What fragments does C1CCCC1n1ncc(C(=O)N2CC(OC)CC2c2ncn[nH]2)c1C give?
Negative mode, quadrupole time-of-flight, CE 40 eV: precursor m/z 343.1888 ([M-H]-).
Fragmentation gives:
mz,intensity,formula
311.163,261,C16H19N6O-
202.099,51,C11H12N3O-
192.114,105,C10H14N3O-
174.102,109,C10H12N3-
167.094,478,C7H11N4O-
150.067,128,C7H8N3O-
149.109,260,C9H13N2-
135.068,553,C6H7N4-
123.043,101,
118.040,375,C6H4N3-
108.057,999,C5H6N3-
106.042,745,C5H4N3-
